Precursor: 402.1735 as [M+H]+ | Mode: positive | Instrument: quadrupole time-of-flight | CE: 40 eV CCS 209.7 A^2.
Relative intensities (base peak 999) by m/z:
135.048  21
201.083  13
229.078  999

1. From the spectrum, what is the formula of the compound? C23H20FN5O
2. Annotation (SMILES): Cc1ccnn1-c1cccc(NC(=O)c2nn(-c3ccccc3F)c3c2CCC3)c1
